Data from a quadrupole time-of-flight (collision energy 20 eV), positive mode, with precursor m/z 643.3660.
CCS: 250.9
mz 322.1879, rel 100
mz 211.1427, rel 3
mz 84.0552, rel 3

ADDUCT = [2M+H]+
FORMULA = C15H23N5O3
SMILES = CC(C)CC(NC(=O)C1CCC(=O)N1C)C(=O)Nc1cc[nH]n1
